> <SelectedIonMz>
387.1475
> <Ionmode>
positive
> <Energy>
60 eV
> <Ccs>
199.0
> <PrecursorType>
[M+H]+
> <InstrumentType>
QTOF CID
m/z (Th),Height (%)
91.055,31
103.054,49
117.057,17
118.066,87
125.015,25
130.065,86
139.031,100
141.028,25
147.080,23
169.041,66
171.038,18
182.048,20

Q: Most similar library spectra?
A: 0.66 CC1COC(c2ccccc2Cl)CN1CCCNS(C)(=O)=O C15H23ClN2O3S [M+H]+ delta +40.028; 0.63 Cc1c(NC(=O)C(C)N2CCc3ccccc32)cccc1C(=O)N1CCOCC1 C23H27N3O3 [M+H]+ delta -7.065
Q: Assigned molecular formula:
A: C21H23ClN2O3
Q: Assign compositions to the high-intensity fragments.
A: 169.041 C9H10ClO+; 139.031 C8H8Cl+; 130.065 C9H8N+; 118.066 C8H8N+; 103.054 C8H7+
Q: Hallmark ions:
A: 125.015 = chlorobenzyl; 91.055 = benzyl/tropylium
Q: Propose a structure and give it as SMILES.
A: Cc1cc(OCC(=O)N2c3ccccc3CC2C(N)=O)c(C(C)C)cc1Cl
